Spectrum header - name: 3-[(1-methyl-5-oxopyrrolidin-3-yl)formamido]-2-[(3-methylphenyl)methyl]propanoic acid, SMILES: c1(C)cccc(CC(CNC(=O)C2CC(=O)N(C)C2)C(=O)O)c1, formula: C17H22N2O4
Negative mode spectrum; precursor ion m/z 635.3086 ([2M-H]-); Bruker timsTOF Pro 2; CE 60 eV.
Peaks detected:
intense, > 30 %: 141.0670 [C6H9N2O2-]; 317.1513 [C17H21N2O4-]
moderate, 5–30 %: 98.0247 [C4H4NO2-]; 192.1031 [C11H14NO2-]
faint, ≤ 5 %: 163.0764 [C10H11O2-]
